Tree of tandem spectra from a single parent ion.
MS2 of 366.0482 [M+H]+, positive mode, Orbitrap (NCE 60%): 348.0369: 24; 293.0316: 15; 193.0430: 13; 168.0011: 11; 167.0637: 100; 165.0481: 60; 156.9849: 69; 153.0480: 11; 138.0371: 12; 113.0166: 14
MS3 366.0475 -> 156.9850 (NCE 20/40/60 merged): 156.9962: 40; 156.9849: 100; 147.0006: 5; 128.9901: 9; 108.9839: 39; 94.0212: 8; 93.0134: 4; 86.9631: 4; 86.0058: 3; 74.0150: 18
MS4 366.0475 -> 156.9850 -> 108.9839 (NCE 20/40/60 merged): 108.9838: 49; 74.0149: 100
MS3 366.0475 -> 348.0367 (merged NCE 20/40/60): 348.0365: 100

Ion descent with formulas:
C16H14ClFN3O2S+ -(C9H11N3OS)-> C7H3ClFO+ -(CHFO)-> C6H2Cl+
C16H14ClFN3O2S+ -(H2O)-> C16H12ClFN3OS+
- Chemical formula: C16H13ClFN3O2S
- Canonical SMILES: Cc1nc2sc(C)c(C)n2c(=O)c1NC(=O)c1c(F)cccc1Cl
